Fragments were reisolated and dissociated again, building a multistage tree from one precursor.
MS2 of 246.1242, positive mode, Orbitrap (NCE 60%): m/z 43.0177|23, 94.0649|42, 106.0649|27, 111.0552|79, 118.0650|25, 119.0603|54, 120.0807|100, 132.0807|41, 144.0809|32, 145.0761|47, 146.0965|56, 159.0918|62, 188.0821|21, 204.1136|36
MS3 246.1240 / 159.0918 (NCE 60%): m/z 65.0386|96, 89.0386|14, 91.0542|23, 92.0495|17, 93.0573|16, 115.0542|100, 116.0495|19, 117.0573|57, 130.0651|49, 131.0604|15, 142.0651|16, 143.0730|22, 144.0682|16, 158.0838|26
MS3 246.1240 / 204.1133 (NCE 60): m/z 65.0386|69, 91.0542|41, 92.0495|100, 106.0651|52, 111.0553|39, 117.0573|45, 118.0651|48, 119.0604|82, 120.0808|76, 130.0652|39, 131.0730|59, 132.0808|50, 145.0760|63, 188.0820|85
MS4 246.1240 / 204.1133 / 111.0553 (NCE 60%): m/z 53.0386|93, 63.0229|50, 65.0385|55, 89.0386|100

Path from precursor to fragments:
C13H16N3O2+, minus C3H5NO2 gives C10H11N2+
C13H16N3O2+, minus C2H2O gives C11H14N3O+, minus C6H7N gives C5H7N2O+
Adduct	[M+H]+
Formula	C13H15N3O2
Smiles	CC(=O)Nc1ccc(C2=NNC(=O)CC2C)cc1
